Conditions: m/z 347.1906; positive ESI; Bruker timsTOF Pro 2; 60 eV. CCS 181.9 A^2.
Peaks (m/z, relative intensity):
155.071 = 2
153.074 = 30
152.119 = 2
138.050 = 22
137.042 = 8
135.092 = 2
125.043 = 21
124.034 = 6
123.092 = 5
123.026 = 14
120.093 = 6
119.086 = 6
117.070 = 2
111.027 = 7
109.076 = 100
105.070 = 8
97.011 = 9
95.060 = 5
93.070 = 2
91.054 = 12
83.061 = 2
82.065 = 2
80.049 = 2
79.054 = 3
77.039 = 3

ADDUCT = [M+H]+
FORMULA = C18H26N4OS
GROUPS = urea, thiophene, pyrazole
SMILES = Cn1ncc2c1CCCN(C(=O)NC(C)c1cc(C)c(CC)s1)C2
